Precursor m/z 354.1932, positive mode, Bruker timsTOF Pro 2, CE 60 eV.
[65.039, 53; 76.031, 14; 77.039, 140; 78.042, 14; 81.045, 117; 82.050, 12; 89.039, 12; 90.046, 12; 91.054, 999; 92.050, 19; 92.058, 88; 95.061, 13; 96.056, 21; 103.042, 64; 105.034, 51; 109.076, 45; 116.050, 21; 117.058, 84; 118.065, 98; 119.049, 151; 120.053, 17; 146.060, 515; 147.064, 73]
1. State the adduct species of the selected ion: [M+H]+
2. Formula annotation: C19H23N5O2
3. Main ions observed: 146.060 C9H8NO+, 119.049 C8H7O+, 91.054 C7H7+
4. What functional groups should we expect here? lactam; methoxy; secondary amine; nitrile; benzene ring; pyrazole
5. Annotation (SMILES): CCn1nccc1C1NC(=O)CCC1NCc1ccc(OC)c(C#N)c1
